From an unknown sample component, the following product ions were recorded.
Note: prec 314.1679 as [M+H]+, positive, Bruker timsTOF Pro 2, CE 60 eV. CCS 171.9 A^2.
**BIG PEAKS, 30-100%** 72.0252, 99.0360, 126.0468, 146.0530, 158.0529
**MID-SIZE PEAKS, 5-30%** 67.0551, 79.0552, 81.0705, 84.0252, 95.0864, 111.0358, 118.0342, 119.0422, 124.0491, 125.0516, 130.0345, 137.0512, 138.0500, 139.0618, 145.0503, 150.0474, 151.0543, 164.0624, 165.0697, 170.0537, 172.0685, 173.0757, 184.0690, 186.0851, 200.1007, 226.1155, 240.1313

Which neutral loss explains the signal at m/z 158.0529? C9H16O2. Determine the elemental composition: C15H21F2N3O2. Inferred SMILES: COC(=O)CC1CCC(C)(C)CN1c1cc(C(F)F)ncn1. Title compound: methyl 2-{1-[6-(difluoromethyl)pyrimidin-4-yl]-5,5-dimethylpiperidin-2-yl}acetate.
